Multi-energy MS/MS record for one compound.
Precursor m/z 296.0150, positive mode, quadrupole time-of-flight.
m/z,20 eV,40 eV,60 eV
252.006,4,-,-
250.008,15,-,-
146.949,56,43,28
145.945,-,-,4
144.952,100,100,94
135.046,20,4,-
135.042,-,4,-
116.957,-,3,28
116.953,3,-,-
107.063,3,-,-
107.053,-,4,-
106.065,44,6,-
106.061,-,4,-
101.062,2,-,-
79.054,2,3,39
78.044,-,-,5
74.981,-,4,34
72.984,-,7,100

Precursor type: [M+H]+. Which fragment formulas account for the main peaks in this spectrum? 144.952 C5H2ClOS+, 116.957 C4H2ClS+, 106.065 C7H8N+, 79.054 C6H7+. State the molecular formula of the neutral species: C13H10ClNO3S. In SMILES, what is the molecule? O=C(NC(C(=O)O)c1ccccc1)c1ccc(Cl)s1.
